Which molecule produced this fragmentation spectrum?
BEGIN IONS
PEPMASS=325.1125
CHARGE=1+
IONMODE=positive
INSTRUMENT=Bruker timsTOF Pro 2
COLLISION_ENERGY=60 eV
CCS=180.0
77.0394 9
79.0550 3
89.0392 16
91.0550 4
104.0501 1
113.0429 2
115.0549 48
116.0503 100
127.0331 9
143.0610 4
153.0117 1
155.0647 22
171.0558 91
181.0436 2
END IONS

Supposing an [M+H]+ ion, M works out to 325.1125 - 1.0073 = 324.1052 Da.
formula_candidates=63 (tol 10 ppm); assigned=C17H16N4OS; error=+2.3 ppm; rdbe=12
Key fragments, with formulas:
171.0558 C10H7N2O+, loss of C7H10N2S
155.0647 C7H11N2S+, loss of C10H6N2O
143.0610 C9H7N2+, loss of C8H10N2OS
127.0331 C5H7N2S+, loss of C12H10N2O
79.0550 C6H7+, loss of C11H10N4OS
77.0394 C6H5+, loss of C11H12N4OS; phenyl
Here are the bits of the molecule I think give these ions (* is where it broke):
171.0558 *C(=O)c1cc(-c2ccccc2)[nH]n1
155.0647 *Nc1nc2c(s1)CCCC2
143.0610 *c1cc(-c2ccccc2)[nH]n1
79.0550 *c1ccccc1
It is 5-phenyl-N-(4,5,6,7-tetrahydro-1,3-benzothiazol-2-yl)-1H-pyrazole-3-carboxamide, C17H16N4OS; SMILES string C1CCCc2nc(NC(=O)c3cc(-c4ccccc4)[nH]n3)sc21.
